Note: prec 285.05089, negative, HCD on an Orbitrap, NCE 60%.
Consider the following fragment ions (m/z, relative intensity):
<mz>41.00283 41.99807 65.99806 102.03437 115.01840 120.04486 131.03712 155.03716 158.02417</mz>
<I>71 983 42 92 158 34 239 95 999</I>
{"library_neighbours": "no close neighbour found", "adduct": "[M-H]-", "formula": "C14H10N2O5", "fragments": "158.02417 C9H4NO2-; 131.03712 C8H5NO-; 115.01840 C8H3O-; 102.03437 C7H4N-; 65.99806 C3NO-; 41.99807 CNO-", "diagnostic_ions": "41.99807 = cyanate", "groups": "carboxylic acid; amide; benzene ring; furan", "smiles": "Cc1cc(C(=O)Nc2ccc3oc(C(=O)O)cc3c2)on1"}
